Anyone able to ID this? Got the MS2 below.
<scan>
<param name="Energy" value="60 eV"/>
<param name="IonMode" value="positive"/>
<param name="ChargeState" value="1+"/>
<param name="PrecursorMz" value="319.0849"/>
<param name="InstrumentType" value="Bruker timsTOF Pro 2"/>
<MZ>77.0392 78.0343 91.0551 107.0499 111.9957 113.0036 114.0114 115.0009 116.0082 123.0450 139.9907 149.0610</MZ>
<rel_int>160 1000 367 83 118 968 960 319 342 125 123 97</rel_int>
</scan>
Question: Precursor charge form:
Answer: [M+H]+
Question: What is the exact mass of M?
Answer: 318.0771
Question: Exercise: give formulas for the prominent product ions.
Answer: 114.0114 C5H5ClN+; 91.0551 C7H7+; 78.0343 C5H4N+
Question: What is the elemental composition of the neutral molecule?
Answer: C16H15ClN2O3
Question: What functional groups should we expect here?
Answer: amide, benzene ring, pyridine, aryl chloride
Question: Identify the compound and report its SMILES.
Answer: c1cc2c(cc1CCNC(=O)c1ccncc1Cl)OCCO2
